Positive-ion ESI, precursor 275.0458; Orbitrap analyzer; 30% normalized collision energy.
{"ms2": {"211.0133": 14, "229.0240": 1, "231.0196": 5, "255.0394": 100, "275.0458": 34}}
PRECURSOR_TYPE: [M+H]+
Which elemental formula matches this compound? C11H9F3N2OS
What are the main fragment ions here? 255.0394 C11H9F2N2OS+, 231.0196 C9H6F3N2S+, 211.0133 C9H5F2N2S+
Does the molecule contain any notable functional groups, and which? alcohol; benzene ring; thiazole; trifluoromethyl
Structure, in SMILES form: c12cccc(C(F)(F)F)c1nc(N1CC(O)C1)s2
